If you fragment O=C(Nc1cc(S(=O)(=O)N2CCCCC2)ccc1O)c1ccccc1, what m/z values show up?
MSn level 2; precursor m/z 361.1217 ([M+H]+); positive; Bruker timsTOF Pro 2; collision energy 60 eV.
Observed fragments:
{"data": [[105.034, 999], [86.096, 87], [84.081, 129], [77.039, 737]]}
